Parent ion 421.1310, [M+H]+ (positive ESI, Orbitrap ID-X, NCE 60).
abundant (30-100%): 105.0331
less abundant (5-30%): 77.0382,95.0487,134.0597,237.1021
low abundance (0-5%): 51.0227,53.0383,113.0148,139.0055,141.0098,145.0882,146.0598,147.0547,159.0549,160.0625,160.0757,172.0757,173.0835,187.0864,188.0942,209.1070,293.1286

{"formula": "C24H21ClN2O3", "smiles": "O=C(COc1ccc(Cl)cc1)Nc1ccc2c(c1)N(C(=O)c1ccccc1)CCC2"}
